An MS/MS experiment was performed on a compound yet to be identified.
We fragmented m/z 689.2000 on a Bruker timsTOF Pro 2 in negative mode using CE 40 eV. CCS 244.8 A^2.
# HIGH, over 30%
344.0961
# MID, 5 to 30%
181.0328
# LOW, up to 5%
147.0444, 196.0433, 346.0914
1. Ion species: [2M-H]-
2. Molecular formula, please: C18H19NO4S
3. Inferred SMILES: O=C(O)C(Cc1ccccc1)NS(=O)(=O)c1ccc2c(c1)CCC2
